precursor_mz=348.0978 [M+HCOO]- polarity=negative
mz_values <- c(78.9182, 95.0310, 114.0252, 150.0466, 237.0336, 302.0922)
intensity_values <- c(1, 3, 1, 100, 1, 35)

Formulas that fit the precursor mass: C13H13F4N3O (+0.4 ppm), C8H16F3N5O2S (+6.3 ppm), C9H22ClN3O4S (-7.8 ppm); 45 CHNOPSFCl formulas within 10 ppm. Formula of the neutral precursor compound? C13H13F4N3O. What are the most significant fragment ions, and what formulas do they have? 302.0922 C13H12F4N3O-; 150.0466 C7H5FN3-. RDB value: 7. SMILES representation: O=C(CC(C)(C)C(F)(F)F)Nc1n[nH]c2cc(F)ccc12. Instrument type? Bruker timsTOF Pro 2. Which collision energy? 20/40/60 eV combined. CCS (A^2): 177.7.
